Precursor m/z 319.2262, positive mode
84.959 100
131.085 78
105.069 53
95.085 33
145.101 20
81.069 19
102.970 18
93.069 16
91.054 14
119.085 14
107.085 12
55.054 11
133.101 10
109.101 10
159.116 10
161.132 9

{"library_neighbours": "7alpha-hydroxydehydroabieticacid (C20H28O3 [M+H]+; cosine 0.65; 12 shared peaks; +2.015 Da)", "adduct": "[M+H]+", "neutral_mass": "318.2195", "formula": "C20H30O3", "precursor_ion": "C20H31O3+", "fragments": "145.101 C11H13+, 131.085 C10H11+, 119.085 C9H11+, 105.069 C8H9+, 95.085 C7H11+, 93.069 C7H9+, 91.054 C7H7+, 81.069 C6H9+", "class": "Prenol lipids", "np_class": "Terpenoids > Diterpenoids", "name": "Tripterifordin", "smiles": "CC1(O)CC23CCC4C5(C)CCCC4(COC5=O)C2CCC1C3", "main_genus": "Tripterygium", "instrument": "Orbitrap ID-X", "collision_energy": "NCE 60"}
